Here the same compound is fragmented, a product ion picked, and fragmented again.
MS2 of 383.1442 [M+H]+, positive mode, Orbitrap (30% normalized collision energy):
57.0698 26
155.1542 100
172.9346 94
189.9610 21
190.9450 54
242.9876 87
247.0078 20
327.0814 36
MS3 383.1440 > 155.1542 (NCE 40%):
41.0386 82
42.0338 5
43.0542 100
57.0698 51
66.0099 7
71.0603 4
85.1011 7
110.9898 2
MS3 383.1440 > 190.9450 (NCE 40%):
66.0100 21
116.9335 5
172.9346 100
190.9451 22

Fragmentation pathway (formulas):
C17H28BrN4O+ -(C8H9BrN2O)-> C9H19N2+
formula	C17H27BrN4O
smiles	CCC(CC)CN(CCC#N)C(=O)c1nn(C(C)(C)C)cc1Br
name	4-bromo-1-tert-butyl-N-(2-cyanoethyl)-N-(2-ethylbutyl)-1H-pyrazole-3-carboxamide
